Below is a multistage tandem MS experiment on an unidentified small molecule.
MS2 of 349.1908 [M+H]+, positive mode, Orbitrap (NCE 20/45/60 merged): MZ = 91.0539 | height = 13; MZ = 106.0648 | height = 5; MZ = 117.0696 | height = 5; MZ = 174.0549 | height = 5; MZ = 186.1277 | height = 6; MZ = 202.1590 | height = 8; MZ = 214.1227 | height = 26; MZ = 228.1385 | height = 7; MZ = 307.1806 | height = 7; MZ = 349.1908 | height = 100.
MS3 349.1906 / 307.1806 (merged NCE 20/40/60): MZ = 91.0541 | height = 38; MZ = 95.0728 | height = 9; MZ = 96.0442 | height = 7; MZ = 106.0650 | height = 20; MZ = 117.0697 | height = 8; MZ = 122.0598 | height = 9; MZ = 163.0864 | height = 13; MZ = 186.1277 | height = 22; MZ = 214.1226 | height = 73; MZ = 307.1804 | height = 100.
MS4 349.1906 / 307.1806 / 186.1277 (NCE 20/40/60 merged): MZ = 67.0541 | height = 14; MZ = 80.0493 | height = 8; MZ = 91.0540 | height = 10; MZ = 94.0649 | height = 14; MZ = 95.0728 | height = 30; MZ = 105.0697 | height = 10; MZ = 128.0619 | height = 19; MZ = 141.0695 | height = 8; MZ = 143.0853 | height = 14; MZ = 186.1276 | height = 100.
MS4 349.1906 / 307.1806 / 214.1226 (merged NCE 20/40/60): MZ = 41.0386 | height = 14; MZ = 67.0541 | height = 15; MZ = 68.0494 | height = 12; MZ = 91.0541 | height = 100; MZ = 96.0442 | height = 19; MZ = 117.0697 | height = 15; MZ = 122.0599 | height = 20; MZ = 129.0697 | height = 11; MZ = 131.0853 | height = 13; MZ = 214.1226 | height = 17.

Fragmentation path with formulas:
C22H25N2O2+, minus C2H2O gives C20H23N2O+, minus C7H7NO gives C13H16N+
C22H25N2O2+, minus C2H2O gives C20H23N2O+, minus C6H7N gives C14H16NO+
Question: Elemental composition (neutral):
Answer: C22H24N2O2
Question: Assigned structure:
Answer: O=C1CC(N2CCC(Cc3ccccc3)CC2)C(=O)N1c1ccccc1
